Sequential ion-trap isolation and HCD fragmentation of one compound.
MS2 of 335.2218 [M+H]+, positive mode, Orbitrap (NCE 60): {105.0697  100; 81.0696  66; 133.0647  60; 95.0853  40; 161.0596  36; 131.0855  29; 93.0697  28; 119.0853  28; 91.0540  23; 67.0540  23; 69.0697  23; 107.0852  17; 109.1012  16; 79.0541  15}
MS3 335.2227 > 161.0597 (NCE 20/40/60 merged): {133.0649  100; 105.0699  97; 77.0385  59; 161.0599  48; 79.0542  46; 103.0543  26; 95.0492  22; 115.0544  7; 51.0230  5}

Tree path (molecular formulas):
C20H31O4+ -(C10H22O2)-> C10H9O2+
FORMULA: C20H30O4
SMILES: CC1C2=CC(=O)OC2(O)CC2C1CCC1C(C)(C)CCC(O)C21C
